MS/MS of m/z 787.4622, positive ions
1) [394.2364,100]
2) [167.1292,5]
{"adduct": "[2M+H]+", "formula": "C21H27N7O", "fragments": "394.2364 C21H28N7O+, 167.1292 C8H15N4+", "smiles": "CCc1c(NC(=O)N2CCN(c3cc(C)[nH]n3)CC2)cnn1-c1cccc(C)c1", "instrument": "Bruker timsTOF Pro 2", "collision_energy": "20 eV", "ccs": "266.6"}
